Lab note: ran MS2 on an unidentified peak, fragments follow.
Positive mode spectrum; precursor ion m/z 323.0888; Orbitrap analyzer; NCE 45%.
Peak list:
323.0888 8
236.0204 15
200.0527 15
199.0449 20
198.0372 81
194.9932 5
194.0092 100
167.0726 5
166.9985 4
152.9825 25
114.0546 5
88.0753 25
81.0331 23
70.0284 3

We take [M+H]+, so the intact neutral weighs 323.0888 - 1.0073 = 322.0815 Da.
formula_candidates=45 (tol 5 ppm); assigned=C15H18N2O2S2; error=+1.7 ppm; rdbe=8
Main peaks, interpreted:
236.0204 C11H10NOS2+, loss of morpholine (C4H9NO)
194.0092 C9H8NS2+, loss of C6H11NO2
114.0546 C5H8NO2+, loss of C10H11NS2
88.0753 C4H10NO+, loss of C11H9NOS2
81.0331 C5H5O+, loss of C10H14N2OS2
70.0284 C3H4NO+, loss of C12H15NOS2
Explained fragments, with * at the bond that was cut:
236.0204 *C(=O)CCc1sc(C)nc1-c1cccs1
194.0092 *Cc1sc(C)nc1-c1cccs1
114.0546 *C(=O)N1CCOCC1
88.0753 *N1CCOCC1
It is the C15H18N2O2S2 compound drawn as Cc1nc(-c2cccs2)c(CCC(=O)N2CCOCC2)s1.
